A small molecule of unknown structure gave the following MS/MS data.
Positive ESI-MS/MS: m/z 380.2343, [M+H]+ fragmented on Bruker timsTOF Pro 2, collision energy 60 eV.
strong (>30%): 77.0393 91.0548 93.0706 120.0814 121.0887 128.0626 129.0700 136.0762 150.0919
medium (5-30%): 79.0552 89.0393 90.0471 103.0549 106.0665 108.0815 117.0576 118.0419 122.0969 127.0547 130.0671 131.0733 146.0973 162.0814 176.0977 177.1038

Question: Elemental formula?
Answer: C23H29N3O2
Question: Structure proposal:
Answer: COc1c(C)cnc(CN(Cc2ccc(C(=O)NC3CC3)cc2)C2CC2)c1C
